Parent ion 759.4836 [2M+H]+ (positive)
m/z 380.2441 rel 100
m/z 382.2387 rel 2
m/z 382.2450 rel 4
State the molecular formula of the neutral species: C22H29N5O
MS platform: Bruker timsTOF Pro 2
CE: 20 eV
Collision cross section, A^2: 269.5
